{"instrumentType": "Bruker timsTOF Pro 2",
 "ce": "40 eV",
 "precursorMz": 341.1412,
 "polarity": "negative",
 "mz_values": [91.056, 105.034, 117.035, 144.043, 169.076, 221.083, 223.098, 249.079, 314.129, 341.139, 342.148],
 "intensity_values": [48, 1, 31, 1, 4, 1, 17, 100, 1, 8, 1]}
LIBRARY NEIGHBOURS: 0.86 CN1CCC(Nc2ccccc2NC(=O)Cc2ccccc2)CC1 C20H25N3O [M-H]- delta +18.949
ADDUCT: [M-H]-
FORMULA: C21H18N4O
FRAGMENTS: 249.079 C14H9N4O-; 223.098 C13H11N4-; 117.035 C8H5O-; 91.056 C7H7-
RDBE: 15
SMILES: Cc1ccc(-c2nc3ncccn3c2NC(=O)Cc2ccccc2)cc1
